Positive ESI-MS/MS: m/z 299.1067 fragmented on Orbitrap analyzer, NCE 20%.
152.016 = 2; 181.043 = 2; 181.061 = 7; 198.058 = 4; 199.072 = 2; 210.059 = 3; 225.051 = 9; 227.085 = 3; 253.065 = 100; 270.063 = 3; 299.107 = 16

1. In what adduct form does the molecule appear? [M+H]+
2. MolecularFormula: C13H18N2O4S
3. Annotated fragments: 253.065 C11H13N2O3S+; 227.085 C10H15N2O2S+; 210.059 C10H12NO2S+; 198.058 C9H12NO2S+
4. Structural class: Organoheterocyclic compounds / Thiophenes
5. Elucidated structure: CCOC(=O)c1c(N)sc2c1CCN(C(=O)OCC)C2
